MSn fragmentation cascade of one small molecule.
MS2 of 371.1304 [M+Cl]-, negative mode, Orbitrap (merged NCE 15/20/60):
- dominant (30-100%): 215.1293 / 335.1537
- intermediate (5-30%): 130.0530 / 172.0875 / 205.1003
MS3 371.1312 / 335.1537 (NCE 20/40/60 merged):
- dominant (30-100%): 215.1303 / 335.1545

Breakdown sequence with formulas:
C16H24ClN4O2S-, minus ClH gives C16H23N4O2S-
1. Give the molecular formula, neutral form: C16H24N4O2S
2. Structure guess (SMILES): CCCCS(=O)(=O)N1CCN(Cc2nc3ccccc3[nH]2)CC1
